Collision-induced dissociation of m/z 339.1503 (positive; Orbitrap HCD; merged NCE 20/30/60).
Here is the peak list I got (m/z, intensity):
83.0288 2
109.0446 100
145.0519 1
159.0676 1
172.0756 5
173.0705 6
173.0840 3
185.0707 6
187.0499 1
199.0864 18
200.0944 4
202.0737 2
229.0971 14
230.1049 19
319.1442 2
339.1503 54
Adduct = [M+H]+
Formula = C20H19FN2O2
Smiles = Fc1ccc(COc2cccc3ccc(N4CCOCC4)nc23)cc1
